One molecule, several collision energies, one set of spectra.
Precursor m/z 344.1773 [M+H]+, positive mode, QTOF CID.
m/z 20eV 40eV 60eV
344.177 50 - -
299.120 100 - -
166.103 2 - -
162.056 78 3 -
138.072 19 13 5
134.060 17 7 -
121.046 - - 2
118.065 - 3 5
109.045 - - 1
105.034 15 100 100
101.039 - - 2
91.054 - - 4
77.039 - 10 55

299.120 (C17H16FN2O2+) dominates at low energy and 105.034 (C7H5O+) at high energy.
{"fragments": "299.120 C17H16FN2O2+, 162.056 C9H8NO2+, 138.072 C8H9FN+, 134.060 C8H8NO+, 105.034 C7H5O+, 77.039 C6H5+", "formula": "C19H22FN3O2", "smiles": "c1c(F)cccc1C(CNC(=O)CNC(=O)c1ccccc1)N(C)C"}
